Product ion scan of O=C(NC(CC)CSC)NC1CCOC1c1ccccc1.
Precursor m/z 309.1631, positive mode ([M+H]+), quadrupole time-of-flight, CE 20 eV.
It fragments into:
ions:
  - [103.0584, 43]
  - [120.0850, 7]
  - [134.0970, 4]
  - [146.0640, 2]
  - [146.0969, 7]
  - [147.0815, 14]
  - [164.1078, 100]
  - [309.1630, 47]
